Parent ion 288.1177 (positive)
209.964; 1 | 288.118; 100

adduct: [M+H]+
formula: C12H18FN3O2S
precursor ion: C12H19FN3O2S+
rdbe: 5
instrument: Orbitrap ID-X
collision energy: NCE 20
